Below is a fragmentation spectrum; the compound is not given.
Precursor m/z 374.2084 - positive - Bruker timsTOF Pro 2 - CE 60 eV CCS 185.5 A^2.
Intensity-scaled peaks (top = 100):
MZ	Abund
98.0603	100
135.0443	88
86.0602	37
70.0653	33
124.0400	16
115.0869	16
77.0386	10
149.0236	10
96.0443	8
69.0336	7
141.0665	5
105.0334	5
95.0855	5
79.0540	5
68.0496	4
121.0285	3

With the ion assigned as [M+H]+, the free molecule has mass 374.2084 - 1.0073 = 373.2011.
Candidates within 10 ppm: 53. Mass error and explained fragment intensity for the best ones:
C13H27N9O2S +0.8 ppm, 100%
C20H27N3O4 +2.6 ppm, 100%
C15H28ClN7O2 +4.9 ppm, 100%
C14H28N7O3P +5.4 ppm, 100%
C13H24FN9O3 +6.7 ppm, 100%
Coverage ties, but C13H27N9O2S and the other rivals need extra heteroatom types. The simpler C20H27N3O4 is right (+2.6 ppm; RDBE 9).
Assign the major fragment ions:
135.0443 C8H7O2+, loss of C12H21N3O2
124.0400 C6H6NO2+, loss of C14H22N2O2
115.0869 C5H11N2O+, loss of C15H17NO3
98.0603 C5H8NO+, loss of C15H20N2O3
86.0602 C4H8NO+, loss of C16H20N2O3
77.0386 C6H5+, loss of C14H23N3O4; phenyl
70.0653 C4H8N+, loss of C16H20N2O4; pyrrolinium (proline/pyrrolidine immonium)
Putative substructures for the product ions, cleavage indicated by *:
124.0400 *C(=O)C1CCN(C(*)=O)C1
115.0869 *N1CCC(C(N)=O)C1
70.0653 *C1CCN(*)C1
Matched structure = N1-{[1-(1,3-dioxaindan-5-yl)cyclohexyl]methyl}pyrrolidine-1,3-dicarboxamide, C20H27N3O4, NC(=O)C1CCN(C(=O)NCC2(c3ccc4c(c3)OCO4)CCCCC2)C1
